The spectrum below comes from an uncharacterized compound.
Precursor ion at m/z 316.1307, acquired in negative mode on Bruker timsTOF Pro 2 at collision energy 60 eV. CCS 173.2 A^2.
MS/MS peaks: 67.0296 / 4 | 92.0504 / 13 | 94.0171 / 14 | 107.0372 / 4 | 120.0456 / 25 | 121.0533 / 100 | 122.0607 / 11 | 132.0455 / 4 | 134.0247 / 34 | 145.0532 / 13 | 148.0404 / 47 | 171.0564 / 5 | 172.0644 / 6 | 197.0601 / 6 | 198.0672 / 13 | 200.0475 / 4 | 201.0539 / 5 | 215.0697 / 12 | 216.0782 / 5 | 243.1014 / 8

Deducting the [M-H]- adduct from the precursor gives 316.1307 + 1.0073 = 317.1380 Da.
Formula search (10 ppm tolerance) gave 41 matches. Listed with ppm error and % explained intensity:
C16H19N3O4 +1.3 ppm, 100%
C9H16FN9O3 +6.2 ppm, 100%
C14H16FN7O -6.5 ppm, 100%
Coverage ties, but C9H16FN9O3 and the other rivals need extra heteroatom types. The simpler C16H19N3O4 is right (+1.3 ppm; RDBE 9).
Given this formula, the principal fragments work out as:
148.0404 C8H6NO2-, loss of C8H12N2O2
134.0247 C7H4NO2-, loss of C9H14N2O2
121.0533 C7H7NO-, loss of C9H11N2O3
120.0456 C7H6NO-, loss of C9H12N2O3
94.0171 C4H2N2O-, loss of C12H16NO3
Fragmentation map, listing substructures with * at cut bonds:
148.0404 *Oc1ccc(NC(*)=O)c(C)c1
121.0533 *Nc1ccc(O*)cc1C
120.0456 *Nc1ccc(O*)cc1C
94.0171 *C(=O)c1ccn(*)n1
Conclusion: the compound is Cc1cc(OCC(=O)O)ccc1NC(=O)c1ccn(C(C)C)n1, formula C16H19N3O4.
